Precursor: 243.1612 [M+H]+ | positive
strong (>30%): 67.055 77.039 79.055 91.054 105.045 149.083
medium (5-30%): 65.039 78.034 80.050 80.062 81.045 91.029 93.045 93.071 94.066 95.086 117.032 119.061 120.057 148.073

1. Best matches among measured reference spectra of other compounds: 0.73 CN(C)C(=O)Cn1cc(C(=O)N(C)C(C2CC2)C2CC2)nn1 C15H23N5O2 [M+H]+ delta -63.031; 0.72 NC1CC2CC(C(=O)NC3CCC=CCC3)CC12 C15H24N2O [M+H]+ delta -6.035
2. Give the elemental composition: C14H18N4
3. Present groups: nitrile
4. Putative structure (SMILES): Cc1nnc(NCC2CC=CCC2)c(C#N)c1C
5. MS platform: Bruker timsTOF Pro 2
6. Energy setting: 60 eV
7. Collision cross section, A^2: 159.8
